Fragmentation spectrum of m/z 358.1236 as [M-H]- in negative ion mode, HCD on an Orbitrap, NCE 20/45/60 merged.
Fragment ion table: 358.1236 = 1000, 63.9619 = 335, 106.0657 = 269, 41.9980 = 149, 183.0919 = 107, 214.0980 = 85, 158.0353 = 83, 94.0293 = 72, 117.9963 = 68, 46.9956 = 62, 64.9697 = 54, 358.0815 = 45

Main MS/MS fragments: 214.0980 C12H12N3O-, 183.0919 C12H11N2-, 106.0657 C7H8N-, 63.9619 O2S-, 41.9980 CNO-
Formula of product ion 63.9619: O2S-
The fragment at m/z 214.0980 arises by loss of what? C6H8O2S
Key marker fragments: 41.9980 = cyanate
What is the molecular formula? C18H21N3O3S
Proposed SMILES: CN(c1ccccc1)c1ccc(C(=O)NC2CCS(=O)(=O)CC2)cn1
